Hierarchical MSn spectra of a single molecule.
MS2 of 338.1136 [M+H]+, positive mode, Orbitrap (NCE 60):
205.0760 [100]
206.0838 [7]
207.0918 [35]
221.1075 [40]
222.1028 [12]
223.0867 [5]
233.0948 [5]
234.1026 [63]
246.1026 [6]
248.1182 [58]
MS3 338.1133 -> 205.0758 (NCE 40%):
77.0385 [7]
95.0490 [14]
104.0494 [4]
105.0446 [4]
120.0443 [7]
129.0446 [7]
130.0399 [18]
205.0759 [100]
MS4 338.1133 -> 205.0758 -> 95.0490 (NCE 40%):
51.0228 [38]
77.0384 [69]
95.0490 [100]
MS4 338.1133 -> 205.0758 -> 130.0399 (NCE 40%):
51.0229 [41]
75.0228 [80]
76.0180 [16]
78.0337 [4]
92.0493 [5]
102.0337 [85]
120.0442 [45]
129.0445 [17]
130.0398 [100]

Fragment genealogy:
C18H16N3O4+ -(C4H7NO4)-> C14H9N2+
Q: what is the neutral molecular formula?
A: C18H15N3O4
Q: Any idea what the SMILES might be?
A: O=C(O)CC(Nc1nc(-c2ccccc2)nc2ccccc12)C(=O)O
